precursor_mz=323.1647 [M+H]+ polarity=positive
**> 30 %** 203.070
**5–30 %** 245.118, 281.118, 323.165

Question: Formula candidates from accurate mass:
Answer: C8H21F3N6O4 (-0.7 ppm), C21H22O3 (+1.6 ppm), C15H23N4O2P (+4.8 ppm); 18 CHNOPSFCl formulas within 5 ppm
Question: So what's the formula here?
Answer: C21H22O3
Question: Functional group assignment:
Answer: benzene ring
Question: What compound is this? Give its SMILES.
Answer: Cc1c(Cc2ccccc2)c(=O)oc2c(C)c(OC(C)C)ccc12
Question: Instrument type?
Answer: Orbitrap ID-X
Question: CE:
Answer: 30% (normalized)
